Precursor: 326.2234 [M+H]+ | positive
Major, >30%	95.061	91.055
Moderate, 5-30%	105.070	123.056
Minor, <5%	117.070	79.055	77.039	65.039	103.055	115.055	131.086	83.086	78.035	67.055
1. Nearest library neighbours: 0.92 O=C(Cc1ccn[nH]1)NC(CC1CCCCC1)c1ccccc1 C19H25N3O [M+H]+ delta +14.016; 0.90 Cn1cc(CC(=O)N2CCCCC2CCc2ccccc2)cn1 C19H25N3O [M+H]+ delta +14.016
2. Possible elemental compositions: C20H27N3O (+2.2 ppm), C10H28FN9S (-3.4 ppm), C14H29F2N3O3 (-4.8 ppm), C16H33ClFNO2 (-7.0 ppm); 16 CHNOPSFCl formulas within 10 ppm
3. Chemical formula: C20H27N3O
4. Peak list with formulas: 123.056 C6H7N2O+; 117.070 C9H9+; 105.070 C8H9+; 95.061 C5H7N2+; 91.055 C7H7+; 79.055 C6H7+; 77.039 C6H5+
5. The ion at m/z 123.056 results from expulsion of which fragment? C14H21N
6. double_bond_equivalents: 9
7. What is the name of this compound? 2-(5-methyl-1H-pyrazol-3-yl)-N-[(1-phenylcycloheptyl)methyl]acetamide
8. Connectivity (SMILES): Cc1cc(CC(=O)NCC2(c3ccccc3)CCCCCC2)n[nH]1
9. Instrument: Bruker timsTOF Pro 2
10. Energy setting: 60 eV
11. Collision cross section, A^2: 186.7
